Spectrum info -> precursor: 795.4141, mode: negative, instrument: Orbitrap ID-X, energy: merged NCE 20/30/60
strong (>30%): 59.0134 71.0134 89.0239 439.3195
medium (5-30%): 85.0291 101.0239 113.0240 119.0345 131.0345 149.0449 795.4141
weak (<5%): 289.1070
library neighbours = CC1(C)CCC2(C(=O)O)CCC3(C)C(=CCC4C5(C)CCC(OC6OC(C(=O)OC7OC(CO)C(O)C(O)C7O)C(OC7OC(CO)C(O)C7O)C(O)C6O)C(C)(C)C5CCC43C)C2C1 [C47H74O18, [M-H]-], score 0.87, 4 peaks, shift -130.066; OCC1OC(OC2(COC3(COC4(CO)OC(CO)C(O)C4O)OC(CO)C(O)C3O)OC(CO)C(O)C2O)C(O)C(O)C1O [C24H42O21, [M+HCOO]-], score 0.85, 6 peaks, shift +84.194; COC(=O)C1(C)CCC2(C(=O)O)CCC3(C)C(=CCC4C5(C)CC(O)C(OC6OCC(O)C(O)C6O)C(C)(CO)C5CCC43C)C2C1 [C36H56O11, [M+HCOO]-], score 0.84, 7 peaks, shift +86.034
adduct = [M-H]-
formula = C41H64O15
precursor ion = C41H63O15-
fragments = 439.3195 C29H43O3-; 131.0345 C5H7O4-; 89.0239 C3H5O3-; 71.0134 C3H3O2-; 59.0134 C2H3O2-
class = Lipids and lipid-like molecules > Prenol lipids > Terpene glycosides
np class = Terpenoids; Triterpenoids; Oleanane triterpenoids
smiles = C1(O)C(OC2CCC3(C)C(CCC4(C)C3CC=C3C5CC(C)(C)CCC5(C(=O)OC5OC(CO)C(O)C(O)C5O)C(O)CC34C)C2(C)C(=O)O)OCC(O)C1O
name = Dianchinenoside B
reported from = Dianthus chinensis, Dianthus versicolor
